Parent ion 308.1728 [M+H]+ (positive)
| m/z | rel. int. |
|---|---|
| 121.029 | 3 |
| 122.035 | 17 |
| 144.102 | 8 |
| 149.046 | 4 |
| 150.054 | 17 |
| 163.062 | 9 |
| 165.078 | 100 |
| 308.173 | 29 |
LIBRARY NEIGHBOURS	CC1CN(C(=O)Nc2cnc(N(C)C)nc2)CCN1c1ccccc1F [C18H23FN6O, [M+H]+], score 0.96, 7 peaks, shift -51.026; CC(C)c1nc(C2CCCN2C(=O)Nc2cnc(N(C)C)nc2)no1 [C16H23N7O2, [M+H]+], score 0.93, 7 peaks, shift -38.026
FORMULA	C14H21N5O3
SMILES	CC1CC(C(=O)O)CN(C(=O)Nc2cnc(N(C)C)nc2)C1
INSTRUMENT	Bruker timsTOF Pro 2
COLLISION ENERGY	stepped 20/40/60 eV
CCS	175.1
